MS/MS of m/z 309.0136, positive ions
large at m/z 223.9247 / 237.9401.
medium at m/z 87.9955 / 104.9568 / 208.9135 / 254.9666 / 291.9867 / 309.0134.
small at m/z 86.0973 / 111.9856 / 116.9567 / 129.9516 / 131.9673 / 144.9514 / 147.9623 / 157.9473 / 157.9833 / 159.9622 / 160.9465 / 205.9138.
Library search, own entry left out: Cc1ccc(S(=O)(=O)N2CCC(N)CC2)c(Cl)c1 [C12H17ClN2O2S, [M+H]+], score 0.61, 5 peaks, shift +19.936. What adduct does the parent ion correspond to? [M+H]+. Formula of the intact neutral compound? C10H13ClN2O3S2. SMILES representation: CN(CC1CC1)C(=O)c1cc(Cl)sc1S(N)(=O)=O. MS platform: Bruker timsTOF Pro 2. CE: 20/40/60 eV combined. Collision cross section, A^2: 161.3.
